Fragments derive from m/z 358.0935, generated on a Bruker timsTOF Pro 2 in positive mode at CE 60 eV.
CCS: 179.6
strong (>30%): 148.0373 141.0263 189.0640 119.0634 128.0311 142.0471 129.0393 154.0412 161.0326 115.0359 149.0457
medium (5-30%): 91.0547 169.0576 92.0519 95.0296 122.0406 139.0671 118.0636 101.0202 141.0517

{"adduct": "[M+H]+", "precursor_ion": "C16H16ClF3N3O+", "formula": "C16H15ClF3N3O", "rdbe": "9", "smiles": "Cc1ccc(Cl)cc1NC(=O)Cn1nc(C(F)(F)F)c2c1CCC2"}
